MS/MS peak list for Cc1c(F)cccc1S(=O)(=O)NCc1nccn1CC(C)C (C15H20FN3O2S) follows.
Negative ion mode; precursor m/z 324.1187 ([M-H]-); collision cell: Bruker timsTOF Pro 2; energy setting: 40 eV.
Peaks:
**less abundant, 5 to 30%** 81.045 [C4H5N2-] 89.039 [C7H5-] 198.072
**abundant, over 30%** 67.029 [C3H3N2-] 109.046 [C7H6F-] 173.007 188.020 [C7H7FNO2S-] 324.119 [C15H19FN3O2S-]
Collision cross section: 173.2
